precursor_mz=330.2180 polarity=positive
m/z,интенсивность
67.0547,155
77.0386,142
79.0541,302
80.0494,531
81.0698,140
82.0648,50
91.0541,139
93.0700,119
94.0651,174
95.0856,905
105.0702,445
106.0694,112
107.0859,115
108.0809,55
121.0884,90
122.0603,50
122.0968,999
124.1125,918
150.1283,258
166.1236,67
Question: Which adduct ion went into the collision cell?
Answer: [M+H]+
Question: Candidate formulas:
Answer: C19H27N3O2 (+1.2 ppm), C14H25F2N7 (-9.8 ppm), C11H28FN5O5 (+10.0 ppm); 20 CHNOPSFCl formulas within 10 ppm
Question: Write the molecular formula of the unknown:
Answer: C19H27N3O2
Question: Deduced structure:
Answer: CC(=O)N1CC2CCCC(NC(C)C(=O)Nc3ccccc3)C2C1
Question: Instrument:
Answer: Bruker timsTOF Pro 2
Question: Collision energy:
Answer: 60 eV
Question: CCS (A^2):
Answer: 181.4
